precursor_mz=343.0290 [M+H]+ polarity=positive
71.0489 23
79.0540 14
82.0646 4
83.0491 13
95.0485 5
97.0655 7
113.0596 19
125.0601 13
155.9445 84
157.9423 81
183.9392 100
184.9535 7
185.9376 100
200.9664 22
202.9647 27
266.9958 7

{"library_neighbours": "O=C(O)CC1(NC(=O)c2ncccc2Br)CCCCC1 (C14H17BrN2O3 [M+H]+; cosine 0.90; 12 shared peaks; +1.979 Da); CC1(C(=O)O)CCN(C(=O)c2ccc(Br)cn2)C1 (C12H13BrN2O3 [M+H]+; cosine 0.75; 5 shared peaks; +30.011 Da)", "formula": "C13H15BrN2O4", "smiles": "O=C(O)CC1(NC(=O)c2ccc(Br)cn2)CCOCC1", "instrument": "Bruker timsTOF Pro 2", "collision_energy": "40 eV", "ccs": "166.6"}
